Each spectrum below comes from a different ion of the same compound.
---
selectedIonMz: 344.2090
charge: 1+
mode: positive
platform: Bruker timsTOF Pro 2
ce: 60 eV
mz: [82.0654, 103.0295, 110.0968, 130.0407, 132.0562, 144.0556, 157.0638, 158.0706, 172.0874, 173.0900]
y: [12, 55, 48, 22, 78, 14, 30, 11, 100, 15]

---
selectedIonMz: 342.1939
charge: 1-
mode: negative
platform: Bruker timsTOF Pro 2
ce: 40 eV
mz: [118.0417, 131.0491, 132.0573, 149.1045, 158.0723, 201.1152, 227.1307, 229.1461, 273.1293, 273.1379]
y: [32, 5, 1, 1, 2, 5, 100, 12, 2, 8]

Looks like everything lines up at 343.2017 from 344.2090 as [M+H]+, 343.2012 from 342.1939 as [M-H]- neutral.
{"formula": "C18H25N5O2", "fragments": "from the [M-H]- precursor, 273.1379 C14H17N4O2-, 229.1461 C13H17N4-, 227.1307 C13H15N4-, 201.1152 C11H13N4-, 118.0417 C6H4N3-", "smiles": "CC(C(=O)N1CCOCC1)N1CCC(CNc2ccc(C#N)cn2)C1"}
